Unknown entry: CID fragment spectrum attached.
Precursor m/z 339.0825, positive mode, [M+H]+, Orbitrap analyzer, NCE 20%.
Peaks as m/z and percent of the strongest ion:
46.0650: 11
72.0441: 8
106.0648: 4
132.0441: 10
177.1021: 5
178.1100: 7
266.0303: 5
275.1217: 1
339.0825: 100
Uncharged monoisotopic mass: 338.0759
What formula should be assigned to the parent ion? C15H19N2O3S2+
Can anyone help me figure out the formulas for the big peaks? 132.0441 C8H6NO+, 72.0441 C3H6NO+, 46.0650 C2H8N+
The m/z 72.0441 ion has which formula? C3H6NO+
Mass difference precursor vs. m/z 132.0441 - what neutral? C7H13NO2S2
Elemental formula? C15H18N2O3S2
Calc. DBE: 8
Functional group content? amide, aniline nitrogen, sulfonamide, benzene ring, thiophene
Give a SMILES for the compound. Cc1ccc(S(=O)(=O)Nc2ccc(CC(=O)N(C)C)cc2)s1
